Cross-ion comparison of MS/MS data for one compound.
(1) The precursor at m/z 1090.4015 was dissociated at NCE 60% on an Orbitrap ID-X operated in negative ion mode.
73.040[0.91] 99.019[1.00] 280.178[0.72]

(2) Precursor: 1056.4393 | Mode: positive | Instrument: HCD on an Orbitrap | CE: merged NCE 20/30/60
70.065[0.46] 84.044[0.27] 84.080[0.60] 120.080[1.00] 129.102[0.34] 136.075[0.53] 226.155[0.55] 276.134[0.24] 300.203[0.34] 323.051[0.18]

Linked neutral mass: 1055.4321 from 1090.4015 as [M+Cl]-; 1055.4320 from 1056.4393 as [M+H]+
{"formula": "C46H65N13O12S2", "fragments": "from the [M+Cl]- precursor, 280.178 C13H22N5O2-; 99.019 C3H3N2O2-; 73.040 C2H5N2O-", "name": "Lypressin", "smiles": "c1cc(CC2NC(=O)C(N)CSSCC(C(=O)N3CCCC3C(=O)NC(CCCCN)C(=O)NCC(N)=O)NC(=O)C(CC(N)=O)NC(=O)C(CCC(N)=O)NC(=O)C(Cc3ccccc3)NC2=O)ccc1O"}
